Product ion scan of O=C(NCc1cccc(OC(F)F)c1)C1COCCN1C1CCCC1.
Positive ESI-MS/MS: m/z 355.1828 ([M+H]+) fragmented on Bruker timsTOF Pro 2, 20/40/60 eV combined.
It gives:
86.061 49
154.123 100
157.047 2
287.120 6
355.183 48
